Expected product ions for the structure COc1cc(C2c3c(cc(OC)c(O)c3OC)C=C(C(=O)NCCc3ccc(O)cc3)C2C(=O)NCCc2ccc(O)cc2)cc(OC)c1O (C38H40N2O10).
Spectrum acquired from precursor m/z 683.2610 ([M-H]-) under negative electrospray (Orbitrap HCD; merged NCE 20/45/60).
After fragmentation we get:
(189.0553 88)
(230.0449 66)
(308.0912 39)
(336.0857 49)
(337.0933 72)
(341.1004 32)
(351.1089 34)
(352.1165 100)
